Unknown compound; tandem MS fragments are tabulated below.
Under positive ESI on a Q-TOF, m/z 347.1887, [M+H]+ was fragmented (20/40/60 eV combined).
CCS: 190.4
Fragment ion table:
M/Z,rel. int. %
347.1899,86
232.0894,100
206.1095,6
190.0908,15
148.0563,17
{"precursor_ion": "C18H24FN4O2+", "fragments": "232.0894 C12H11FN3O+; 206.1095 C11H13FN3+; 190.0908 C11H11FN2+", "formula": "C18H23FN4O2", "smiles": "Cc1nccn1-c1ccc(CNC(=O)NC(C)C2CCCO2)cc1F"}
